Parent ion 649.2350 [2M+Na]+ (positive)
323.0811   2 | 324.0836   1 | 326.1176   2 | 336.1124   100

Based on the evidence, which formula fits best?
C17H16FN3O2
Exercise: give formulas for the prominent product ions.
336.1124 C17H16FN3NaO2+
Which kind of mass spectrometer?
Bruker timsTOF Pro 2
CE:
20 eV
Collision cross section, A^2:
247.7
